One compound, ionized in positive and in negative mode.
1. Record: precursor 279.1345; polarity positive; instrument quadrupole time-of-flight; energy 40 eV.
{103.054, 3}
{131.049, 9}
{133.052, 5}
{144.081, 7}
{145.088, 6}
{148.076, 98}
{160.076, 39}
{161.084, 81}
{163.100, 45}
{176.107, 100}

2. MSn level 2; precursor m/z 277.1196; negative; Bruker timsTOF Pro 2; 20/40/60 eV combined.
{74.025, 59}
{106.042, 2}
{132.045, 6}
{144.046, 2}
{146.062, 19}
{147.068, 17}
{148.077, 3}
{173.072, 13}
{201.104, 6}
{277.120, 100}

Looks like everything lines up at 278.1272 from 279.1345 as [M+H]+; 278.1269 from 277.1196 as [M-H]- neutral.
Question: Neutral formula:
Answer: C14H18N2O4
Question: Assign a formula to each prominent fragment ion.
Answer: from the [M-H]- precursor, 201.104 C12H13N2O-; 173.072 C10H9N2O-; 146.062 C9H8NO-; 132.045 C8H6NO-; 74.025 C2H4NO2-
Question: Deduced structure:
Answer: COc1cccc2c1N(CC(=O)NCC(=O)O)CCC2
